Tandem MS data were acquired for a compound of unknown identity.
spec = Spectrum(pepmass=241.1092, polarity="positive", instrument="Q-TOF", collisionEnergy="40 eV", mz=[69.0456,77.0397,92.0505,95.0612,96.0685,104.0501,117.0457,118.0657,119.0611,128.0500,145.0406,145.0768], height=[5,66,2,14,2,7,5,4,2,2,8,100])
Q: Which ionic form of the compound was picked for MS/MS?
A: [M+H]+
Q: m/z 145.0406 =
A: C8H5N2O+
Q: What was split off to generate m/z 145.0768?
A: C4H4N2O
Q: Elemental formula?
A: C13H12N4O
Q: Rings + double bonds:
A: 10
Q: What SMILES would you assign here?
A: CC(c1nc(-c2ccccc2)no1)n1ccnc1
